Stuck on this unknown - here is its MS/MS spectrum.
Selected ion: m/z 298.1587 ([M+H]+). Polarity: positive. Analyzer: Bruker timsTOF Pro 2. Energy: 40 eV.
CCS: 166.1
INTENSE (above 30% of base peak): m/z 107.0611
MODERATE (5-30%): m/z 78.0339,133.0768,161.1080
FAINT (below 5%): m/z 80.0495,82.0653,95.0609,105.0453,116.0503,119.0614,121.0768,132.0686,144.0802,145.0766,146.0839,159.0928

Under [M+H]+, neutral M equals 298.1587 - 1.0073 = 297.1514 Da.
formula_candidates=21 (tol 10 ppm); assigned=C14H23N3O2S; error=+1.1 ppm; rdbe=5
Product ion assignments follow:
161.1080 C10H13N2+, loss of C4H11NO2S
159.0928 C10H11N2+, loss of C4H13NO2S
133.0768 C8H9N2+, loss of C6H15NO2S
107.0611 C6H7N2+, loss of C8H17NO2S
78.0339 C5H4N+, loss of C9H20N2O2S
Fragment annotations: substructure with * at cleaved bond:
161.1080 *C1CCN(c2ccccn2)CC1
159.0928 *C1CCN(c2ccccn2)CC1
78.0339 *c1ccccn1
Structure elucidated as CCCCS(=O)(=O)NC1CCN(c2ccccn2)CC1; its formula is C14H23N3O2S.
